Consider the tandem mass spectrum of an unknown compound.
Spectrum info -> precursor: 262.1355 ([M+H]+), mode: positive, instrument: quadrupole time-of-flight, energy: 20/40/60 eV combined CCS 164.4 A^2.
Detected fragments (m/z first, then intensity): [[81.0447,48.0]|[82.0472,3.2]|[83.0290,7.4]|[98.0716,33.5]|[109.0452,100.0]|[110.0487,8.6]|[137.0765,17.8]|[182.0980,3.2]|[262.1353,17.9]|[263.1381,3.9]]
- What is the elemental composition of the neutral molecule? C14H16FN3O
- SMILES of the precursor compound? CCC(C(=O)NCc1ncc[nH]1)c1ccc(F)cc1
- State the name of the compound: 2-(4-fluorophenyl)-N-[(1H-imidazol-2-yl)methyl]butanamide
